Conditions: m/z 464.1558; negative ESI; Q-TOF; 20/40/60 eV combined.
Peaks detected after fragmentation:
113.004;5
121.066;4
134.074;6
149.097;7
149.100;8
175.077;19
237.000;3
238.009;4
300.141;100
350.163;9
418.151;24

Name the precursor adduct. [M+HCOO]-
Possible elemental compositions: C22H26FNO4S (+2.2 ppm), C15H21ClF3N9 (+3.7 ppm), C15H35ClN3O2PS2 (-5.0 ppm), C14H25ClF3N5O4 (+6.9 ppm); 138 CHNOPSFCl formulas within 10 ppm
What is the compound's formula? C22H26FNO4S
SMILES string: CCc1ccc(OC(C)C(=O)N(Cc2ccccc2F)C2CCS(=O)(=O)C2)cc1
Library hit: N-(1,1-dioxo-1lambda6-thiolan-3-yl)-2-(4-ethylphenoxy)-N-[(2-fluorophenyl)methyl]propanamide
